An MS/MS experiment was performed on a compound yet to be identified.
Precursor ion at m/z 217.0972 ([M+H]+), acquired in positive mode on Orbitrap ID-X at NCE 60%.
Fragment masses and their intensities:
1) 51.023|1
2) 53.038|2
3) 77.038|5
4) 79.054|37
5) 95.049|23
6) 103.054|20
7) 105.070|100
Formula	C12H12N2O2
Groups	carboxylic acid, benzene ring, pyrazole
Smiles	Cc1cccc(Cn2cc(C(=O)O)cn2)c1
Name	1-(3-methylbenzyl)-1H-pyrazole-4-carboxylic acid
